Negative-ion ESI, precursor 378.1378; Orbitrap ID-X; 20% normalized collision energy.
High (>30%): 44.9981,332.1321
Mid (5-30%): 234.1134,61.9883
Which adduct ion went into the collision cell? [M+HCOO]-
Which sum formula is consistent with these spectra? C18H23NO3S
Assigned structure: CC(C)Oc1ccc(C(=O)NCC(C)(O)Cc2ccsc2)cc1
